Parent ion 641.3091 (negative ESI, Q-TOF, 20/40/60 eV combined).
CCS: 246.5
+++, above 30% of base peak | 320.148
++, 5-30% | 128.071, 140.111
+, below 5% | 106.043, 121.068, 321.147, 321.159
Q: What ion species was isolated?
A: [2M-H]-
Q: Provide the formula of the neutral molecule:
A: C17H23NO5
Q: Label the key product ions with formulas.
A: 320.148 C17H22NO5-; 128.071 C6H10NO2-
Q: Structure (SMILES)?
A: COc1cccc(COC(C)C(=O)N2CCCCC2C(=O)O)c1
Q: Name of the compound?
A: (2R)-1-{2-[(3-methoxyphenyl)methoxy]propanoyl}piperidine-2-carboxylic acid
